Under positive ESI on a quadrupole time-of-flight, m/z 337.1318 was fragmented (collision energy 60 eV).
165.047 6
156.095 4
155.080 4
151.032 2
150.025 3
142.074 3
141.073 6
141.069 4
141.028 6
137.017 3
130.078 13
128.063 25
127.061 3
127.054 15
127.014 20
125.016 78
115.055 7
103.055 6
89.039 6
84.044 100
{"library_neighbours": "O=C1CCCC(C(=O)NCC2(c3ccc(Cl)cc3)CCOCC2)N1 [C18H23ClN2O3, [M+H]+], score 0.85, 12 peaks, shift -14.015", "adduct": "[M+H]+", "formula": "C17H21ClN2O3", "precursor_ion": "C17H22ClN2O3+", "smiles": "O=C1CCC(C(=O)NCC2(c3ccccc3Cl)CCOCC2)N1"}
